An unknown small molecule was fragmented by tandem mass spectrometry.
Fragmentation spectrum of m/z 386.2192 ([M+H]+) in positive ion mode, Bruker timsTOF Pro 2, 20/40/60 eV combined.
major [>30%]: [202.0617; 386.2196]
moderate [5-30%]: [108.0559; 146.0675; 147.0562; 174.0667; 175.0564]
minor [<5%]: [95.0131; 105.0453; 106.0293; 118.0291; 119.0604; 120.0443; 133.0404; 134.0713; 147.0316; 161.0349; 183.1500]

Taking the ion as [M+H]+, the neutral mass is 386.2192 - 1.0073 = 385.2119 Da.
Filtering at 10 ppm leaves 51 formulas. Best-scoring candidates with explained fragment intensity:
C12H29ClFN9O2 +0.6 ppm, 83%
C11H29FN9O3P +1.1 ppm, 82%
C20H27N5O3 +1.4 ppm, 95%
C17H28FN5O4 -1.6 ppm, 81%
C15H28ClN9O +3.6 ppm, 83%
Of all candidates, C20H27N5O3 explains the product ions best (+1.4 ppm, RDBE 10).
Peak-by-peak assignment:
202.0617 C10H8N3O2+, loss of C10H20N2O
174.0667 C9H8N3O+, loss of C11H20N2O2
147.0562 C8H7N2O+, loss of C12H21N3O2
133.0404 C7H5N2O+, loss of C13H23N3O2
The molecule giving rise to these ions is O=c1ccc(C(=O)N2CCN(C3CCOCC3)CC2C)cn1-c1cnn(C)c1 (C20H27N5O3).
